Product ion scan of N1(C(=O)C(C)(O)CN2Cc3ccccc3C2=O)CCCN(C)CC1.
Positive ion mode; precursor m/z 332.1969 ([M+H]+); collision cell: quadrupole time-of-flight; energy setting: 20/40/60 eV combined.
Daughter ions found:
over 30%: m/z 332.1974; 190.0872
5 to 30%: m/z 218.0819; 200.0717; 172.0764; 148.0762; 147.0680; 146.0607; 134.0607; 115.1237
up to 5%: m/z 144.0812; 132.0456; 130.0658; 119.0498; 118.0660; 118.0420; 103.0546; 91.0550
CCS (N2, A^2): 172.7
